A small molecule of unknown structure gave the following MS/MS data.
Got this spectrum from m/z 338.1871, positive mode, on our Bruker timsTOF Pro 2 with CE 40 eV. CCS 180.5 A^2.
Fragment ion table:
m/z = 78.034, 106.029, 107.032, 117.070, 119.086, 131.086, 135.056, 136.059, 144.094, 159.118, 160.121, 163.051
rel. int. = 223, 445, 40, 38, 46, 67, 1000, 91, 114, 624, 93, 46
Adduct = [M+H]+
Formula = C20H23N3O2
Groups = amide, benzene ring, pyridine, pyrrolidine
Smiles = Cc1ccc(C2CCCN2C(=O)CNC(=O)c2ccccn2)cc1C
